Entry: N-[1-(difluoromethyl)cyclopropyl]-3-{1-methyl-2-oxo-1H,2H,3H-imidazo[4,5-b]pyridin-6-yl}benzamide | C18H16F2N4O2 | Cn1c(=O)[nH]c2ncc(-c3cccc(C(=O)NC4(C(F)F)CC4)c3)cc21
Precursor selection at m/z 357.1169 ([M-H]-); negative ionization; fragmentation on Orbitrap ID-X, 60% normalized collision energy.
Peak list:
41.998:7[CNO-] 208.051:14[C12H6N3O-] 222.067:13[C13H8N3O-] 223.074:90[C13H9N3O-] 226.062:16 234.054:18 249.078:100[C14H9N4O-] 255.064:19 274.086:14 277.072:8[C15H9N4O2-] 289.109:19[C17H13N4O-] 317.104:9[C18H13N4O2-]
